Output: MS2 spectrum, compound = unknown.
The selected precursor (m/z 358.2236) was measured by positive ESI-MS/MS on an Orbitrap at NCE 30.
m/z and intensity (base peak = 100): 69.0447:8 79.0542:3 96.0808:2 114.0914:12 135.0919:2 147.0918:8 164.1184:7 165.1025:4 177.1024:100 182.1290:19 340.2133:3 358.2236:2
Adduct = [M+H]+
Formula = C19H27N5O2
Smiles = O=C(CCc1n[nH]c2c1CCCC2)NC1CC(Cn2cccn2)CC1O
